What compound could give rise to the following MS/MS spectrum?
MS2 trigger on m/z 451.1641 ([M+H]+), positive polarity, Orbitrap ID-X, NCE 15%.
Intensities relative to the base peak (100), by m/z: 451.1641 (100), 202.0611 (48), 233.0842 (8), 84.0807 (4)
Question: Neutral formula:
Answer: C23H23ClN6O2
Question: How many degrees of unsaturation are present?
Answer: 15
Question: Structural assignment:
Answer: COc1ccc(-n2nccn2)c(C(=O)N2CCCC2(C)c2nc3c(C)c(Cl)ccc3[nH]2)c1
Question: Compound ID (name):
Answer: Nemorexant
